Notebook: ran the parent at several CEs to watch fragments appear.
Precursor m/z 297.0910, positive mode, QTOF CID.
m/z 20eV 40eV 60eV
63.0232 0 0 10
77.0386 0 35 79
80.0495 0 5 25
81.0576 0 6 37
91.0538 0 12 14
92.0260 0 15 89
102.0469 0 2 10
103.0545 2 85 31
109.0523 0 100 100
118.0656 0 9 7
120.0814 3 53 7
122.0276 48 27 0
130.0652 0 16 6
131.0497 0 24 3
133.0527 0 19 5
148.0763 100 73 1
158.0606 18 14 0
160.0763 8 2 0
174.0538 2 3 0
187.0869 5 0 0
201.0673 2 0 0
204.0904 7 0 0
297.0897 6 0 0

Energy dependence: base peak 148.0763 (C9H10NO+) at low CE -> 109.0523 (C6H7NO+) at high CE.
Adduct: [M+H]+
Formula: C13H16N2O4S
Smiles: C#CCOc1cccc(NC(=O)CNS(=O)(=O)CC)c1
